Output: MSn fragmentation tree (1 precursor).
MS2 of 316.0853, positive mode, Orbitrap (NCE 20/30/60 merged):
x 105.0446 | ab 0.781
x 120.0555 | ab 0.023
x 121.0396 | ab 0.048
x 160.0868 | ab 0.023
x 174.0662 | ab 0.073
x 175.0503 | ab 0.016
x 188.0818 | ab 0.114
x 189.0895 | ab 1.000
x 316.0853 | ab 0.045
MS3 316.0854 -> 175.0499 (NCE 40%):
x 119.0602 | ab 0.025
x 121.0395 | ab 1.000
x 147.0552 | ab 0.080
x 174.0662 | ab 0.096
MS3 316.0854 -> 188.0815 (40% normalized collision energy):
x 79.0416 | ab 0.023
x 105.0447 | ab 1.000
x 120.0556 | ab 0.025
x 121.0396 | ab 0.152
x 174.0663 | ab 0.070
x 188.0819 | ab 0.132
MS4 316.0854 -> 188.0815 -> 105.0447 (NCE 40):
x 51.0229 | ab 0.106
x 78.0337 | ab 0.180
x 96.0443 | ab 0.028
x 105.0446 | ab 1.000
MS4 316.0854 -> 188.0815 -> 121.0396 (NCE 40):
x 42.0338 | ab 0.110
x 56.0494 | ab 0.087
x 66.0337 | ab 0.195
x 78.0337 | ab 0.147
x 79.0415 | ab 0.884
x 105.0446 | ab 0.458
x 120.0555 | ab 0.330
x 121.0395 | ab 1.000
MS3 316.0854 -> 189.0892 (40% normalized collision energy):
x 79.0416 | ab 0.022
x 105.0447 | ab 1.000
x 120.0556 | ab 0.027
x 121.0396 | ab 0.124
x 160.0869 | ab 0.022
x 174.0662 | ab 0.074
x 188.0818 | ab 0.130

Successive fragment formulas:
C16H15ClN3O2+ -(C7H8ClN)-> C9H7N2O2+
C16H15ClN3O2+ -(C6H5ClO)-> C10H10N3O+
C16H15ClN3O2+ -(C6H4ClO)-> C10H11N3O+
Q: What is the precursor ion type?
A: [M+H]+
Q: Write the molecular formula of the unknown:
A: C16H14ClN3O2
Q: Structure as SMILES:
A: CC(C)(Oc1ccc(Cl)cc1)c1nc(-c2ccncc2)no1
